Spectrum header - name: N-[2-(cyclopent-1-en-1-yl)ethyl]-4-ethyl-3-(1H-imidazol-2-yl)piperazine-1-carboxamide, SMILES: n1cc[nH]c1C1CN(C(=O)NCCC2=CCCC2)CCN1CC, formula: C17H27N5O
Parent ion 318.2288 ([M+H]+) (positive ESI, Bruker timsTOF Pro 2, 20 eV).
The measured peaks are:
69.0451 34
111.0925 23
113.1081 524
156.1138 151
168.1137 130
181.1454 999
207.1243 32
250.1916 773
318.2284 369
